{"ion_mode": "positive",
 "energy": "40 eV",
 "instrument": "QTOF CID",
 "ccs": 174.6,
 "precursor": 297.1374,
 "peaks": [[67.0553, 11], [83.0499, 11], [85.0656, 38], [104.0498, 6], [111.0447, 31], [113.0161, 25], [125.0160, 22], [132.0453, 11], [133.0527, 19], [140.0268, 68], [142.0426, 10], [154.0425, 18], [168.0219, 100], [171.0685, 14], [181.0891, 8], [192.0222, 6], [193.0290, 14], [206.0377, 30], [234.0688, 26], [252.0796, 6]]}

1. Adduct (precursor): [M+H]+
2. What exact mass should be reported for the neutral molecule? 296.1292
3. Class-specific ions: 125.0160 = chlorobenzyl
4. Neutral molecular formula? C15H21ClN2O2
5. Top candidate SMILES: CN(C)Cc1cc(NC(=O)C2CCCOC2)ccc1Cl
